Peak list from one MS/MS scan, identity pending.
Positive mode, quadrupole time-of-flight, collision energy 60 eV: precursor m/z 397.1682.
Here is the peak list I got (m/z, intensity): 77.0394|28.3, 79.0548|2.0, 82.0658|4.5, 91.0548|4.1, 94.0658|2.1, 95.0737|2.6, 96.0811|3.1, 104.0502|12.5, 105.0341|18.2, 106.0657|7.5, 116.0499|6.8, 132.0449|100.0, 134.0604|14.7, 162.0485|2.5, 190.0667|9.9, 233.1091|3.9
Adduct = [M+H]+
Formula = C21H21FN4O3
Smiles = NC(=O)c1ccccc1NCC(=O)N1CCC(c2noc3cc(F)ccc23)CC1
